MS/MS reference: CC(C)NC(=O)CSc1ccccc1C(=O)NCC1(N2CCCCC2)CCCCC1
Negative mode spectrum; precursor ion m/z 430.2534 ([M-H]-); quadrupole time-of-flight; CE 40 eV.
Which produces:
100.077 ... 1000 C5H10NO-
123.027 ... 181 C7H7S-
149.007 ... 635 C8H5OS-
208.080 ... 44 C11H14NOS-
331.186 ... 841 C19H27N2OS-
345.201 ... 118 C20H29N2OS-
356.270 ... 326
Ion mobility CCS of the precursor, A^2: 209.4
